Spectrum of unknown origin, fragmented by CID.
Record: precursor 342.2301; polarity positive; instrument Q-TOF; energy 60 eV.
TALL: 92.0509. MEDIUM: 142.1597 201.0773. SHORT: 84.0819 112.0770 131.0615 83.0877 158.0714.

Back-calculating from [M+H]+, 342.2301 - 1.0073 yields a neutral mass of 341.2228 Da.
A 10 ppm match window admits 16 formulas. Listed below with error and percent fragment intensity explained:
C17H32N3O2P -1.1 ppm, 98%
C18H32ClN3O -1.7 ppm, 98%
C19H27N5O +3.7 ppm, 99%
Equal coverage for C19H27N5O and C17H32N3O2P in the MS/MS; the formula we report is C19H27N5O (+3.7 ppm, RDBE 9).
Explained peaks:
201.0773 C10H9N4O+, loss of C9H19N
142.1597 C9H20N+, loss of C10H8N4O
92.0509 C6H6N+, loss of C13H22N4O
The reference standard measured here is 4-(propan-2-yl)-N-{1-[(pyridin-2-yl)methyl]-1H-pyrazol-5-yl}azepane-1-carboxamide, C19H27N5O, CC(C)C1CCCN(C(=O)Nc2ccnn2Cc2ccccn2)CC1.
